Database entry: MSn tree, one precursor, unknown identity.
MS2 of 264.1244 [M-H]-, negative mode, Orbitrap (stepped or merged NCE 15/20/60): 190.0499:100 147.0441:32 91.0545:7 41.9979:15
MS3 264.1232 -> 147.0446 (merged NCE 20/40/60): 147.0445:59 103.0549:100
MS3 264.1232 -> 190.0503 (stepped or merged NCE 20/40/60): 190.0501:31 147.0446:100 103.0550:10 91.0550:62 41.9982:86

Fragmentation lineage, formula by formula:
C14H18NO4- -(C5H11NO2)-> C9H7O2-
C14H18NO4- -(C4H10O)-> C10H8NO3-
Formula: C14H19NO4
Class: Organic acids and derivatives > Carboxylic acids and derivatives > Amino acids, peptides, and analogues
Smiles: c1(CC(NC(=O)OC(C)(C)C)C(=O)O)ccccc1
